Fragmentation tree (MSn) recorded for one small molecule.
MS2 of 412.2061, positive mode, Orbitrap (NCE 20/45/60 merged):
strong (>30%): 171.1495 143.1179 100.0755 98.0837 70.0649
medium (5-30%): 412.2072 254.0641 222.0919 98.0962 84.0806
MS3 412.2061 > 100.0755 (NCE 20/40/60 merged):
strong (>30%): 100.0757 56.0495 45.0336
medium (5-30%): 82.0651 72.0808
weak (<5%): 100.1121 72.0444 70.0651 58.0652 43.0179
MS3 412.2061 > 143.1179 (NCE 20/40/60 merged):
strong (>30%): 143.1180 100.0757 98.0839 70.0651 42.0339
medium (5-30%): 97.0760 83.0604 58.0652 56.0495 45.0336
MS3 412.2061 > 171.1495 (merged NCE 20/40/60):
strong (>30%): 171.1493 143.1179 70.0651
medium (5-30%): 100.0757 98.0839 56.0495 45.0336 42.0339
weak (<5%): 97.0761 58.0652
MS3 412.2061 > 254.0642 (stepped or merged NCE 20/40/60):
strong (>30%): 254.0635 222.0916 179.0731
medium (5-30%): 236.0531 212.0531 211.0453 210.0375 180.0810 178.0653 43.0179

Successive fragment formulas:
C23H30N3O2S+ -(C18H20N2OS)-> C5H10NO+
C23H30N3O2S+ -(C16H15NOS)-> C7H15N2O+
C23H30N3O2S+ -(C14H11NOS)-> C9H19N2O+
C23H30N3O2S+ -(C8H18N2O)-> C15H12NOS+
ADDUCT	[M+H]+
FORMULA	C23H29N3O2S
CLASS	Benzothiazines / Phenothiazines
SMILES	CC(=O)c1ccc2c(c1)N(CCCN1CCN(CCO)CC1)c1ccccc1S2
NAME	Acetophenazine
